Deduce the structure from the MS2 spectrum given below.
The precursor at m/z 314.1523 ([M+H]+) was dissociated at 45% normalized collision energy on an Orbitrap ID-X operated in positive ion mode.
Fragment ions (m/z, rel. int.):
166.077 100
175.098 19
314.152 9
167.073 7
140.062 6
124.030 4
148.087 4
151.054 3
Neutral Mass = 313.1451
Precursor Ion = C15H17FN7+
Fragments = 175.098 C9H11N4+; 167.073 C7H8FN4+; 166.077 C8H9FN3+; 140.062 C6H7FN3+; 124.030 C5H3FN3+
Formula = C15H16FN7
Rdbe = 11
Groups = aniline nitrogen; piperazine; pyrazole; pyrimidine; aryl fluoride
Smiles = Cc1cc(N2CCN(c3ncc(F)cn3)CC2)n2nccc2n1
